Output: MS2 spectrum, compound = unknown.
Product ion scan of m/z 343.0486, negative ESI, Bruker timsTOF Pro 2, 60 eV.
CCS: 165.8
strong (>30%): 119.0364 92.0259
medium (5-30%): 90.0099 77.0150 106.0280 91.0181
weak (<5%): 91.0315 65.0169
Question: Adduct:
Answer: [M-H]-
Question: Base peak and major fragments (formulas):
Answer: 119.0364 C5H3N4-, 92.0259 C4H2N3-, 90.0099 C4N3-, 77.0150 C4HN2-
Question: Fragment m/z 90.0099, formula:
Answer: C4N3-
Question: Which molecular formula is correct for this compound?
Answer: C13H11F3N4O2S
Question: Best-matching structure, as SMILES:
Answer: N(c1c(C#N)cnn1C)S(=O)(=O)Cc1ccccc1C(F)(F)F
